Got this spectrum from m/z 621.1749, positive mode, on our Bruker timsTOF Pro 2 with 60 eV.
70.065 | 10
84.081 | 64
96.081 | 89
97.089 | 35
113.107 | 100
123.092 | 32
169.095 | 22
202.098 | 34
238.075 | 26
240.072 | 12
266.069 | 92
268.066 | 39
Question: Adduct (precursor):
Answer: [2M+H]+
Question: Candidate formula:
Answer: C13H15ClN4O3
Question: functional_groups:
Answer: lactam, primary amine, furan, aryl chloride
Question: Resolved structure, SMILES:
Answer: Clc1ccc(-c2noc(CN3CCCCC(N)C3=O)n2)o1
